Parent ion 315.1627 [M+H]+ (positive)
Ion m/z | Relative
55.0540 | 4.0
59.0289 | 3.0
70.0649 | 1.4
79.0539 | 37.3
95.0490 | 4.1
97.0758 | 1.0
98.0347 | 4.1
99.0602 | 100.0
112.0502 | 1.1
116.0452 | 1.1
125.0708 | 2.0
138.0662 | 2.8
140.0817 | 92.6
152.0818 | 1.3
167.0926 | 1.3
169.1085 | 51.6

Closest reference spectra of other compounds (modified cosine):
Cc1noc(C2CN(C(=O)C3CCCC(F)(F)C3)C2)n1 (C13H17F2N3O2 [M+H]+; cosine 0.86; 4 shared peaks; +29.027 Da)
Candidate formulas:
C14H20F2N4O2 (0.0 ppm), C19H23ClN2 (+1.4 ppm), C16H24ClFN2O (-2.2 ppm); 16 CHNOPSFCl formulas within 5 ppm
What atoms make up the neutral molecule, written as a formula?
C14H20F2N4O2
Enter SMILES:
O=C(C1CCC(F)(F)CC1)N1CCCC(c2nc(=O)[nH][nH]2)C1
What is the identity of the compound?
5-[1-(4,4-difluorocyclohexanecarbonyl)piperidin-3-yl]-2,3-dihydro-1H-1,2,4-triazol-3-one
Instrument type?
Orbitrap ID-X
Energy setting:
NCE 60%
